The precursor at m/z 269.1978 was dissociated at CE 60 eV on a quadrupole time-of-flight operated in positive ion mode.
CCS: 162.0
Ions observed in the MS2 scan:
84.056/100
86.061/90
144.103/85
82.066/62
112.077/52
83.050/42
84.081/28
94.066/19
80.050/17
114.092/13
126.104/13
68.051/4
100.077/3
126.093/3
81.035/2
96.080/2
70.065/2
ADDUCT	[M+H]+
FORMULA	C13H24N4O2
GROUPS	alcohol; methoxy; tertiary amine; pyrrolidine
SMILES	CCCn1c(C)nnc1CN1CC(OC)CC1CO
